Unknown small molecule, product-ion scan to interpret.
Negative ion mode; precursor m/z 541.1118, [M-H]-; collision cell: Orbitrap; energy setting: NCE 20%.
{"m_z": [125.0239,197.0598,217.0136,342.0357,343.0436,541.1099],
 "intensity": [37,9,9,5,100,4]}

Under [M-H]-, neutral M equals 541.1118 + 1.0073 = 542.1191 Da.
Against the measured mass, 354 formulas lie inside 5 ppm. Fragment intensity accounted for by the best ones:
C24H27ClO12 -0.1 ppm, 100%
C23H27O13P +0.3 ppm, 100%
C28H21F3O8 +0.4 ppm, 100%
C30H22O10 -4.1 ppm, 100%
Fragment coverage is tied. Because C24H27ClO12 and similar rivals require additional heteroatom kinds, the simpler C30H22O10 is chosen (-4.1 ppm; RDBE 20).
With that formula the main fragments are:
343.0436 C17H11O8-, loss of C13H10O2
342.0357 C17H10O8-, loss of C13H11O2
217.0136 C11H5O5-, loss of C19H16O5
197.0598 C13H9O2-, loss of C17H12O8
125.0239 C6H5O3-, loss of C24H16O7
Fragment-to-structure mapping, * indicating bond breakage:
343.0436 *C(C(=O)c1c(O)cc(O)cc1O)c1coc2cc(O)cc(O)c2c1=O
342.0357 *C(C(=O)c1c(O)cc(O)cc1O)c1coc2cc(O)cc(O)c2c1=O
217.0136 *C(=O)C(*)c1coc2cc(O)cc(O)c2c1=O
197.0598 *C(c1ccc(O)cc1)c1ccc(O)cc1
The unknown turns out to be Chamaechromone; its formula is C30H22O10 and its SMILES is O=C(c1c(O)cc(O)cc1O)C(c1coc2cc(O)cc(O)c2c1=O)C(c1ccc(O)cc1)c1ccc(O)cc1.
Q: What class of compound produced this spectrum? Linear 1,3-diarylpropanoids / Chalcones and dihydrochalcones
Organisms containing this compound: Stellera chamaejasme
